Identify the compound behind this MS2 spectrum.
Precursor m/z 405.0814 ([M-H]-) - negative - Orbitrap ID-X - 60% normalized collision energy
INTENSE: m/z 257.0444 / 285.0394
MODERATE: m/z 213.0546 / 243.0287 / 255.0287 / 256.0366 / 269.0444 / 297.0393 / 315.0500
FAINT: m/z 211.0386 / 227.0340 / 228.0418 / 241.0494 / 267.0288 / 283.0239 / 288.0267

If [M-H]- is correct, the neutral compound is 405.0814 + 1.0073 = 406.0887 Da.
Neutral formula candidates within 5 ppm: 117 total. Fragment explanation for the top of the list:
C18H13F3N4O4 -0.5 ppm, 100%
C12H15FN6O9 +0.5 ppm, 100%
C19H18O10 -3.3 ppm, 100%
Coverage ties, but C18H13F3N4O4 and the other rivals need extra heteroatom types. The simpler C19H18O10 is right (-3.3 ppm; RDBE 11).
Fragment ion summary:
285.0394 C15H9O6-, loss of C4H8O4
257.0444 C14H9O5-, loss of C5H8O5
256.0366 C14H8O5-, loss of C5H9O5
255.0287 C14H7O5-, loss of C5H10O5
213.0546 C13H9O3-, loss of C6H8O7
Annotation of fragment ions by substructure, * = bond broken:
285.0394 *C(O)C(*)c1c(O)cc2oc3ccc(O)cc3c(=O)c2c1O
257.0444 *C(*)c1c(O)cc2oc3ccc(O)cc3c(=O)c2c1O
256.0366 *C(*)c1c(O)cc2oc3ccc(O)cc3c(=O)c2c1O
255.0287 *C(*)c1c(O)cc2oc3ccc(O)cc3c(=O)c2c1O
Confirmed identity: Neolancerin, C19H18O10, O=c1c2cc(O)ccc2oc2cc(O)c(C3OC(CO)C(O)C(O)C3O)c(O)c12
The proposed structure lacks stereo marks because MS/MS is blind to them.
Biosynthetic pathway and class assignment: Shikimates and Phenylpropanoids > Xanthones > Plant xanthones
Genus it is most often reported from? Hypericum
